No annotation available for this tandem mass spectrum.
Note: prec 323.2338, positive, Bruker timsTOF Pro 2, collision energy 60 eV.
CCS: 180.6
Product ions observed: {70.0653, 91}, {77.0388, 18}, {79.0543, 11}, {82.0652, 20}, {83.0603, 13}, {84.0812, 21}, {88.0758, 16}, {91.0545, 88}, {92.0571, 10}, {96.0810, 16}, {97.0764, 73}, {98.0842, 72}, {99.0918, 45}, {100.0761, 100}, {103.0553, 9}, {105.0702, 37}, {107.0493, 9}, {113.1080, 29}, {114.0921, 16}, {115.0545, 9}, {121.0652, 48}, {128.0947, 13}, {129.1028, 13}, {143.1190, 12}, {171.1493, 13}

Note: [M+H]+ assumed; M = 323.2338 - 1.0073 = 322.2265 Da.
Within 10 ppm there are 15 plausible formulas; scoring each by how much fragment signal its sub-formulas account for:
C18H30N2O3 +2.7 ppm, 99%
C16H27FN6 -5.0 ppm, 75%
C11H27FN8O2 +7.5 ppm, 73%
C13H28F2N6O -8.5 ppm, 73%
Second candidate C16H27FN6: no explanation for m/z 114.0921. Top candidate C18H30N2O3: C6H12NO+.
The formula C18H30N2O3 best accounts for the observed fragments, at +2.7 ppm and RDBE 5.
What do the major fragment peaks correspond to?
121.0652 C8H9O+, loss of C10H22N2O2
113.1080 C6H13N2+, loss of C12H18O3
105.0702 C8H9+, loss of C10H22N2O3
100.0761 C5H10NO+, loss of C13H21NO2
99.0918 C5H11N2+, loss of C13H20O3
98.0842 C5H10N2+, loss of C13H21O3
97.0764 C5H9N2+, loss of C13H22O3
91.0545 C7H7+, loss of C11H24N2O3; benzyl/tropylium
70.0653 C4H8N+, loss of C14H23NO3
With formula C18H30N2O3, the structure that explains the spectrum is CC(C)c1ccccc1OCC(O)CN1CCN(CCO)CC1.
The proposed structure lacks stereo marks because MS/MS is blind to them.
